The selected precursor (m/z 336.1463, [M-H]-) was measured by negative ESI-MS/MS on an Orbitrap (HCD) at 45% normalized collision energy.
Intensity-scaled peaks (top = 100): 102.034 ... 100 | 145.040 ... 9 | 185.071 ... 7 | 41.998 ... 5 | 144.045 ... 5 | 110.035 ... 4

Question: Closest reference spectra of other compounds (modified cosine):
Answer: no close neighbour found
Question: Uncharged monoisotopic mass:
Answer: 337.1539
Question: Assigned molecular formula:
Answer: C18H19N5O2
Question: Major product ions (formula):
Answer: 41.998 CNO-
Question: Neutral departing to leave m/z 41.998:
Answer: C17H18N4O
Question: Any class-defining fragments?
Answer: 41.998 = cyanate
Question: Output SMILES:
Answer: CCOc1nccnc1N1CCC(NC(=O)c2ccc(C#N)cc2)C1
Question: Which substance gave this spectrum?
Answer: 4-CYANO-N-[1-(3-ETHOXYPYRAZIN-2-YL)PYRROLIDIN-3-YL]BENZAMIDE
